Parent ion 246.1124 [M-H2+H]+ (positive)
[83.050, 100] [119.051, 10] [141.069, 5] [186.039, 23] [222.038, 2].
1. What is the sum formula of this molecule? C14H17NO3
2. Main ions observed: 119.051 C8H7O+; 83.050 C5H7O+
3. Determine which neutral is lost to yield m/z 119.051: C6H9NO2
4. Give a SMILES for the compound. O=C(C1CCCO1)N1CCOc2ccccc2C1
5. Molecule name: 4-(oxolane-2-carbonyl)-2,3,4,5-tetrahydro-1,4-benzoxazepine
6. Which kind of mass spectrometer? Bruker timsTOF Pro 2
7. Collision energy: stepped 20/40/60 eV
8. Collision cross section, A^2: 156.6
